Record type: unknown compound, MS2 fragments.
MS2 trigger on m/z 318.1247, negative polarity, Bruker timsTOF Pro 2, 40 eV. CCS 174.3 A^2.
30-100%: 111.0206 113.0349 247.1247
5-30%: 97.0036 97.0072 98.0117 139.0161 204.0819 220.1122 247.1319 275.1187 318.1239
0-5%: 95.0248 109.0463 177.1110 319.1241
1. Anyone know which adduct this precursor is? [M-H]-
2. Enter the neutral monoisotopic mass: 319.1332
3. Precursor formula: C16H17FN3O3-
4. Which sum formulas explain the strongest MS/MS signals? 275.1187 C15H16FN2O2-; 247.1319 C13H17N3O2-; 247.1247 C14H16FN2O-; 139.0161 C5H3N2O3-; 113.0349 C4H5N2O2-; 98.0117 C3H2N2O2-; 97.0036 C3HN2O2-; 95.0248 C4H3N2O-
5. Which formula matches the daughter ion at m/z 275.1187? C15H16FN2O2-
6. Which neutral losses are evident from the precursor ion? CHNO (isocyanic acid) to 275.1187
7. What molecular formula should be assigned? C16H18FN3O3
8. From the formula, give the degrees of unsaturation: 9
9. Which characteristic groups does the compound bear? amide, imide, urea, benzene ring, aryl fluoride
10. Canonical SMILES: O=C1CN(CC(=O)NC2(c3ccc(F)cc3)CCCC2)C(=O)N1
11. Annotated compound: 2-(2,4-dioxoimidazolidin-1-yl)-N-[1-(4-fluorophenyl)cyclopentyl]acetamide
